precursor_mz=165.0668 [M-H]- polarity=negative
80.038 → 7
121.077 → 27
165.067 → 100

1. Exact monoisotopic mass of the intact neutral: 166.0742
2. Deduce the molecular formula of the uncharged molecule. C8H10N2O2
3. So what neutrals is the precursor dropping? CO2 (carbon dioxide) to 121.077
4. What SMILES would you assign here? O=C(O)C1CCn2ccnc2C1
5. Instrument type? Orbitrap ID-X
6. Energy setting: NCE 20/30/60 merged
